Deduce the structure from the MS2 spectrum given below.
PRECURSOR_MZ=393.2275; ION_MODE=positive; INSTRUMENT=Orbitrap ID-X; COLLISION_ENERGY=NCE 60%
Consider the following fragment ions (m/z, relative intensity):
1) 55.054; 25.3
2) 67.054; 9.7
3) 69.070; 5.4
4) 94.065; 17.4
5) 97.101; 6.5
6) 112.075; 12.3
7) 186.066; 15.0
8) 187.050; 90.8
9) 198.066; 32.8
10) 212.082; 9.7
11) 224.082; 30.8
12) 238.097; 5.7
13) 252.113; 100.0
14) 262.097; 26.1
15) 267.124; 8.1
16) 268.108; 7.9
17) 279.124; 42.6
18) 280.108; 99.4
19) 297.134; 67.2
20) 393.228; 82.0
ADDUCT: [M+H]+
FORMULA: C23H28N4O2
SMILES: c1ccc2c(c1)oc1c(N3CCCC(C(=O)NC4CCCCCC4)C3)ncnc12
